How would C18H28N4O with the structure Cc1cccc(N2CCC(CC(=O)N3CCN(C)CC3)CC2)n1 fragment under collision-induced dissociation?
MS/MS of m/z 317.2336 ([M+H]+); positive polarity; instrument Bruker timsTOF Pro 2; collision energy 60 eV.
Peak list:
• 173.1080 → 1.00 [C11H13N2+]
• 92.0501 → 0.47 [C6H6N+]
• 108.0688 → 0.39 [C6H8N2+]
• 121.0770 → 0.39 [C7H9N2+]
• 101.1079 → 0.27 [C5H13N2+]
• 133.0765 → 0.12 [C8H9N2+]
• 145.0772 → 0.11 [C9H9N2+]
• 147.0918 → 0.10 [C9H11N2+]
• 171.0913 → 0.09 [C11H11N2+]
• 158.0846 → 0.09 [C10H10N2+]
• 135.0931 → 0.08 [C8H11N2+]
• 132.0811 → 0.07 [C9H10N+]
